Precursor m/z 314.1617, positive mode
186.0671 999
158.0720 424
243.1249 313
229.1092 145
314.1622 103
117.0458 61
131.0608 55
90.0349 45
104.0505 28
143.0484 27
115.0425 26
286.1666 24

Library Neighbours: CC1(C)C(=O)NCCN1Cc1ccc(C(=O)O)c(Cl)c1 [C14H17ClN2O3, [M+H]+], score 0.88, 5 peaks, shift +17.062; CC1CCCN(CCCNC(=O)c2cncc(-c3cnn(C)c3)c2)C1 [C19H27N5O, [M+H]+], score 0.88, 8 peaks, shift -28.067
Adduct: [M+H]+
Candidate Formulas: C10H25Cl2N7 (-1.4 ppm), C16H19N5O2 (+1.8 ppm), C10H21F2N5O4 (-5.5 ppm), C14H18F3N5 (+9.6 ppm); 28 CHNOPSFCl formulas within 10 ppm
Formula: C16H19N5O2
Fragments: 243.1249 C13H15N4O+, 229.1092 C12H13N4O+, 186.0671 C10H8N3O+, 158.0720 C9H8N3+, 90.0349 C6H4N+
Rdbe: 10
Smiles: CC1C(=O)N(C)CCN1C(=O)c1ccc(-c2ncn(C)n2)cc1
Instrument: Bruker timsTOF Pro 2
Collision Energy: 20/40/60 eV combined
Ccs: 180.3
